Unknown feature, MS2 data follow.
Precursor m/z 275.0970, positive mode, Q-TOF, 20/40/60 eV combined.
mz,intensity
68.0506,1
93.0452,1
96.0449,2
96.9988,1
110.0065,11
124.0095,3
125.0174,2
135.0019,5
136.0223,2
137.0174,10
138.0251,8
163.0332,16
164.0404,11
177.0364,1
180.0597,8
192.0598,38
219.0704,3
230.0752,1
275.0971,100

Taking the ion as [M+H]+, the neutral mass is 275.0970 - 1.0073 = 274.0897 Da.
Formula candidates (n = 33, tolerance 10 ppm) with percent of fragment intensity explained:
C10H15FN4O2S -0.9 ppm, 95%
C8H17F2N2O4P +1.2 ppm, 82%
C13H14N4OS +3.3 ppm, 99%
C12H16ClFN2O2 +4.7 ppm, 87%
C11H16FN2O3P +5.3 ppm, 83%
Result: C13H14N4OS explains the most MS/MS signal at +3.3 ppm, RDBE 9.
Consistent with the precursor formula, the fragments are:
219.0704 C10H11N4S+, loss of C3H4O
192.0598 C9H10N3S+, loss of C4H5NO
180.0597 C8H10N3S+, loss of C5H5NO
164.0404 C8H8N2S+, loss of C5H7N2O
163.0332 C8H7N2S+, loss of C5H8N2O
137.0174 C6H5N2S+, loss of C7H10N2O
135.0019 C6H3N2S+, loss of C7H12N2O
Compound: CCc1nc(NCc2nocc2C)c2ccsc2n1; Formula: C13H14N4OS
